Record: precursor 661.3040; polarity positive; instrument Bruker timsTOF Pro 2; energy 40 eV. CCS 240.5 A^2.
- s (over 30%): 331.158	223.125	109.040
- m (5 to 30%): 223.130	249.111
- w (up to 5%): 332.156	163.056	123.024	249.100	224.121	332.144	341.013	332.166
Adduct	[2M+H]+
Neutral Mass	330.1492
Formula	C17H19FN4O2
Fragments	223.125 C12H16FN2O+; 163.056 C10H8FO+
Rdbe	10
Smiles	Cc1[nH]ncc1C(=O)N1CCCN(C(=O)c2ccc(F)cc2)CC1
